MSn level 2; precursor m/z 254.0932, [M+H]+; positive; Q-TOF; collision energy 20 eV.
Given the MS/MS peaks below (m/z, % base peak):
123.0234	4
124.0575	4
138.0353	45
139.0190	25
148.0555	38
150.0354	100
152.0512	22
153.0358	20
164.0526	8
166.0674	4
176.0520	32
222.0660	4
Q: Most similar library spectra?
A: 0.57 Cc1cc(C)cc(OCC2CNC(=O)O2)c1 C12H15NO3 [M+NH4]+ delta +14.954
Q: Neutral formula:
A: C11H12FN3O3
Q: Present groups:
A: alcohol, methoxy, benzene ring, aryl fluoride
Q: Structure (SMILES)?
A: COCC(O)Cn1nnc2cc(F)ccc2c1=O
